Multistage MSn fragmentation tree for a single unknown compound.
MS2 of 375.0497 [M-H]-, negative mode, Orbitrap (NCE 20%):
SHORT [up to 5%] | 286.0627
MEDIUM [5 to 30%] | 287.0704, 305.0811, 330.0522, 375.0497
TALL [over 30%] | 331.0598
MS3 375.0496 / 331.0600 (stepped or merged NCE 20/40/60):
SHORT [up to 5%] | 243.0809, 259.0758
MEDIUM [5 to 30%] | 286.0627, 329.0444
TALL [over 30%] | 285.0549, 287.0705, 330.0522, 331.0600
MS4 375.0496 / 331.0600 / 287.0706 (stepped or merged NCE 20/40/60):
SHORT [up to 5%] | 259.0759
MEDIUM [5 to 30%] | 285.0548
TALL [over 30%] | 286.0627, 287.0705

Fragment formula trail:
C21H11O7-, minus CO2 gives C20H11O5-, minus CO2 gives C19H11O3-
Neutral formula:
C21H12O7
Substance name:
6-Carboxyfluorescein
SMILES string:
c12cc(C(=O)O)ccc1C(=O)OC21c2ccc(O)cc2Oc2cc(O)ccc21
